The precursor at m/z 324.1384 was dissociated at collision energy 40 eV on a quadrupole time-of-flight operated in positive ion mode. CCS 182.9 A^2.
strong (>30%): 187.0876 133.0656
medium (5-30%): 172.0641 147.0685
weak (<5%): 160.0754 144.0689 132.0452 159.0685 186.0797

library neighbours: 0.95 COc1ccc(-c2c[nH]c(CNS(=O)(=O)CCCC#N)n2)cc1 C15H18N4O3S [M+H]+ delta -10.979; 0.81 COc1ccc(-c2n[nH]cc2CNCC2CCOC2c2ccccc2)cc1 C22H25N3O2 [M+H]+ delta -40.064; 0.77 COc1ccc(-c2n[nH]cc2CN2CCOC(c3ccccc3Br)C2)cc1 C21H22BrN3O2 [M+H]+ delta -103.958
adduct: [M+H]+
formula: C15H21N3O3S
fragments: 187.0876 C11H11N2O+, 172.0641 C10H8N2O+, 144.0689 C9H8N2+
smiles: C(CCC)S(=O)(=O)NCc1nc(-c2ccc(OC)cc2)c[nH]1
